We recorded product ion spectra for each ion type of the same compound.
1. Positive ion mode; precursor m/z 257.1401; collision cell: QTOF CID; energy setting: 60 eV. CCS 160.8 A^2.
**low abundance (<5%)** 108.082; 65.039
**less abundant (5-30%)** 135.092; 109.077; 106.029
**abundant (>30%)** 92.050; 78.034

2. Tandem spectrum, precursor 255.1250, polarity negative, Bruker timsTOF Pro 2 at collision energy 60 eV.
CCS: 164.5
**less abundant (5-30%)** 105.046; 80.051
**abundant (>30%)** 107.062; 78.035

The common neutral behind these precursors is 256.1328 from 257.1401 as [M+H]+, 256.1323 from 255.1250 as [M-H]-.
- Which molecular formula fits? C14H16N4O
- Top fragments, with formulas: from the [M+H]+ precursor, 135.092 C8H11N2+, 109.077 C6H9N2+, 106.029 C6H4NO+, 92.050 C6H6N+, 78.034 C5H4N+
- Name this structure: N-{2-[(4-methylpyridin-2-yl)amino]ethyl}pyridine-3-carboxamide
- Predicted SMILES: Cc1ccnc(NCCNC(=O)c2cccnc2)c1
